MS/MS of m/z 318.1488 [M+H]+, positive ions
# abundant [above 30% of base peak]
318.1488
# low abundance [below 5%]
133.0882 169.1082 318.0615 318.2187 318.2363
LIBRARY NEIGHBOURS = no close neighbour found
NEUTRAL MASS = 317.1416
FORMULA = C21H19NO2
INSTRUMENT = Orbitrap ID-X
COLLISION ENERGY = 20% (normalized)
